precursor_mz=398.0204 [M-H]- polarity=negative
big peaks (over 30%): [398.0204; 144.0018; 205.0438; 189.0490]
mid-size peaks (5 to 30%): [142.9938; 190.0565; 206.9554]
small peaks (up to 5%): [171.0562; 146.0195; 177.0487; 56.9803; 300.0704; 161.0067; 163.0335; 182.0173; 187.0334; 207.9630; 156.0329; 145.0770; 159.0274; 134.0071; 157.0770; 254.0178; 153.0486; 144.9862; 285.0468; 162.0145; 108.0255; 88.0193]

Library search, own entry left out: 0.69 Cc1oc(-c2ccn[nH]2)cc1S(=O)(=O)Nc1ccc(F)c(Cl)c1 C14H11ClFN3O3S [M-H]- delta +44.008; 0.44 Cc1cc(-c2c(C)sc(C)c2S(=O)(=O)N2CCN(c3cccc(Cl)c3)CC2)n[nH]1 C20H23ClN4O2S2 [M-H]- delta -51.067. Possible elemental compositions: C16H15ClFN3O2S2 (-0.4 ppm), C20H9F3NO3P (+1.2 ppm), C11H16Cl2F4N3O2P (-4.1 ppm); 111 CHNOPSFCl formulas within 5 ppm. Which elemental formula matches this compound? C16H15ClFN3O2S2. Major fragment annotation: 144.0018 C6H4ClFN-. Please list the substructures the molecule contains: aniline nitrogen; sulfonamide; benzene ring; thiophene; pyrazole; aryl fluoride; aryl chloride. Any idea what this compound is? N-(3-chloro-4-fluorophenyl)-2,5-dimethyl-4-(3-methyl-1H-pyrazol-5-yl)thiophene-3-sulfonamide. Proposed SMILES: N(c1ccc(F)c(Cl)c1)S(=O)(=O)c1c(C)sc(C)c1-c1cc(C)[nH]n1. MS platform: Orbitrap ID-X, MSn scans merged into one pseudo-MS2. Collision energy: merged NCE 20/40/45/60.
